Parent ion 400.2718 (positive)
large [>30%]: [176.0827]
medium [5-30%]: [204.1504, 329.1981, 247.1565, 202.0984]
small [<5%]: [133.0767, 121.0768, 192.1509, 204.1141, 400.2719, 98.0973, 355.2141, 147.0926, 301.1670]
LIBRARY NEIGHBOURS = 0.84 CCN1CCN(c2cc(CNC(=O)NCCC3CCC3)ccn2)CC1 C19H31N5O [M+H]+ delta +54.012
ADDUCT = [M+H]+
CANDIDATE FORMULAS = C19H34FN5O3 (-0.1 ppm), C20H38N3O3P (-1.4 ppm), C22H33N5O2 (+2.8 ppm), C14H34FN7O5 (+10.0 ppm); 32 CHNOPSFCl formulas within 10 ppm
FORMULA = C22H33N5O2
SMILES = CCN1CCN(c2ccc(CNC(=O)N3CC4(CCC4)C4COCC43)cn2)CC1
INSTRUMENT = Bruker timsTOF Pro 2
COLLISION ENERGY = 40 eV
CCS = 205.7
